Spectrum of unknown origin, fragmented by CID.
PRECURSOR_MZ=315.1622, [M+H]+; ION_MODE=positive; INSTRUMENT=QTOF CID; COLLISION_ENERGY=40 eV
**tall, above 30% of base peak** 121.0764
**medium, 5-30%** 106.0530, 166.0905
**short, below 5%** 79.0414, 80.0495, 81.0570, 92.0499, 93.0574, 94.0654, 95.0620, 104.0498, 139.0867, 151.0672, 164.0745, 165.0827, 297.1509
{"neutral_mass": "314.1543", "precursor_ion": "C17H20FN4O+", "fragments": "166.0905 C9H11FN2+; 165.0827 C9H10FN2+; 151.0672 C8H8FN2+; 121.0764 C7H9N2+; 106.0530 C6H6N2+", "formula": "C17H19FN4O", "rdbe": "10", "groups": "amide; aniline nitrogen; benzene ring; pyridine; aryl fluoride", "smiles": "CN(C)c1ccnc(C(=O)N2CCN(C)c3ccc(F)cc32)c1"}
